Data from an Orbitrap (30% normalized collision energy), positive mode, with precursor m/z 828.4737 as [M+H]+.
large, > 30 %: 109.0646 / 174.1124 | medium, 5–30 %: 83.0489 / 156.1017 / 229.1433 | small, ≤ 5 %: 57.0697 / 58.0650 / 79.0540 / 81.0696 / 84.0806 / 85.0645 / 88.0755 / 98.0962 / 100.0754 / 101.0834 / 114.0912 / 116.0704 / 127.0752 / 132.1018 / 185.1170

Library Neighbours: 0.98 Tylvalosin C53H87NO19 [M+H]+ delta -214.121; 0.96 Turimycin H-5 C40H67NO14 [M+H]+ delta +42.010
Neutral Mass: 827.4667
Formula: C42H69NO15
Fragments: 229.1433 C12H21O4+, 174.1124 C8H16NO3+, 156.1017 C8H14NO2+, 109.0646 C7H9O+, 98.0962 C6H12N+, 88.0755 C4H10NO+, 85.0645 C5H9O+, 83.0489 C5H7O+
Class: Carbohydrates and carbohydrate conjugates
Smiles: CC1OC(OC2C(CC=O)CC(C)C(O)C=CC=CCC(C)OC(=O)CC(OC(C)=O)C2OC)C(O)C(N(C)C)C1OC1CC(C)(O)C(OC(=O)CC(C)C)C(C)O1
Name: josamycin
